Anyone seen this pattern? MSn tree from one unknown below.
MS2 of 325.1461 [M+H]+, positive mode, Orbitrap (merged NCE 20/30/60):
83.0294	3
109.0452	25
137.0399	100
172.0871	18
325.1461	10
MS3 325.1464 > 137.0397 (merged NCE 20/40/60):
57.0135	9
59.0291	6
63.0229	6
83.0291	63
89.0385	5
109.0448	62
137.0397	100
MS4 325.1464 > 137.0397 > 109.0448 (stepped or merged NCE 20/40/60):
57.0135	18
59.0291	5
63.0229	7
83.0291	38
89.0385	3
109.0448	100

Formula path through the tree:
C18H18FN4O+ -(C10H12N4)-> C8H6FO+ -(CO)-> C7H6F+
1. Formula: C18H17FN4O
2. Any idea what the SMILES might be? Cc1cccc(C(=O)NCCc2cnn(-c3ccccc3)n2)c1F
